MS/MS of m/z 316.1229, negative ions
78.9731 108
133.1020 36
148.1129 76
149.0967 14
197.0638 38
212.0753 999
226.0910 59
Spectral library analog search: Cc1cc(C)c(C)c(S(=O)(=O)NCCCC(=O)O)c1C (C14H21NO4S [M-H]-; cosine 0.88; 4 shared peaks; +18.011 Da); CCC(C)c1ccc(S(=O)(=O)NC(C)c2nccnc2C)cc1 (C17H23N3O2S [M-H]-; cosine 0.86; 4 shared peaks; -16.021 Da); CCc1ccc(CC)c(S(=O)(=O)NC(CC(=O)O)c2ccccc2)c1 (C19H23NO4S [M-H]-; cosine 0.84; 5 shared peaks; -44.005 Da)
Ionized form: [M-H]-
Candidate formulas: C14H23NO5S (+1.5 ppm), C10H22F2N3O4P (-4.5 ppm), C12H22F3NO3S (+9.2 ppm); 43 CHNOPSFCl formulas within 10 ppm
Formula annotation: C14H23NO5S
Determine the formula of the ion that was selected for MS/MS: C14H22NO5S-
MS2 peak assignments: 226.0910 C11H16NO2S-; 212.0753 C10H14NO2S-; 197.0638 C10H13O2S-; 133.1020 C10H13-; 78.9731 HNO2S-
Compound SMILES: Cc1cc(C)c(C)c(S(=O)(=O)NCC(O)(CO)CO)c1C
Which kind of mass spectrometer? Bruker timsTOF Pro 2
CE: 40 eV
Collision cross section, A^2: 173.5
